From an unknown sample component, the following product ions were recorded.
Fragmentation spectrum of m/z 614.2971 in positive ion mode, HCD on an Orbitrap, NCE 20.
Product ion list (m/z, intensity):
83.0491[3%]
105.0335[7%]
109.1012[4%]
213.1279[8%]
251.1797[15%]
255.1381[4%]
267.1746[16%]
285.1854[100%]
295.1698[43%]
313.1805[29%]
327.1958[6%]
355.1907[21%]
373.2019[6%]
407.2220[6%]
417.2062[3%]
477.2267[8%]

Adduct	[M+NH4]+
Formula	C33H40O10
Class	Diterpenoids
Smiles	C1(C)C=CC(C)(C)C(OC(C)=O)C(=O)C=C(C)C(OC(C)=O)C2C(OC(=O)c3ccccc3)C(C)CC2(OC(C)=O)C1=O
